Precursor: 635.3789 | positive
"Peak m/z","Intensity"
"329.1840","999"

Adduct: [2M+Na]+. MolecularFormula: C17H26N2O3. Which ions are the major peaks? 329.1840 C17H26N2NaO3+. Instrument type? Bruker timsTOF Pro 2. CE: stepped 20/40/60 eV. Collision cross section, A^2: 242.1.
